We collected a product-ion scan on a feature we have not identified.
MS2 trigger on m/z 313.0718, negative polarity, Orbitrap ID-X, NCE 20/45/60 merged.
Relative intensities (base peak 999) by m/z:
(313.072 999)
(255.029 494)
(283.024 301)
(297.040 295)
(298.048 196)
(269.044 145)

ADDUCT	[M-H]-
FRAGMENTS	297.040 C16H9O6-, 283.024 C15H7O6-, 255.029 C14H7O5-
FORMULA	C17H14O6
CLASS	Phenylpropanoids and polyketides / Flavonoids
SMILES	c1(-c2ccc(O)c(OC)c2)cc(=O)c2c(O)cc(OC)cc2o1
NAME	Velutin
REPORTED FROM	Lethedon tannensis, Artemisia gmelinii, among others
